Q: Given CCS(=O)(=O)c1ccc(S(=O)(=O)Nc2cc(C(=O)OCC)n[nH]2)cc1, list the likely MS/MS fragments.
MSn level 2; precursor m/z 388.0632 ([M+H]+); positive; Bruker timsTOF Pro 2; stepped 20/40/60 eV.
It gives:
Ion m/z: 81.0325 109.0276 141.0010 197.0386 216.9995 342.0231 360.0332 388.0638
rel. int.: 76 194 123 23 31 1000 142 101
Collision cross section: 197.6
